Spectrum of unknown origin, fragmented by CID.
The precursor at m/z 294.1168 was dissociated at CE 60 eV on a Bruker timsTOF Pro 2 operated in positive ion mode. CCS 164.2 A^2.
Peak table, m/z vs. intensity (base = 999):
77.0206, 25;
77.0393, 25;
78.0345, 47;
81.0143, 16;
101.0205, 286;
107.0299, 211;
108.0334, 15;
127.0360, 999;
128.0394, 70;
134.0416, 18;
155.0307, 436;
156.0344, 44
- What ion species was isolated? [M+H]+
- Neutral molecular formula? C13H13F2N5O
- State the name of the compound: N-[cyclopropyl(2H-1,2,3,4-tetrazol-5-yl)methyl]-2,5-difluoro-4-methylbenzamide
- Proposed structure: Cc1cc(F)c(C(=O)NC(c2nn[nH]n2)C2CC2)cc1F
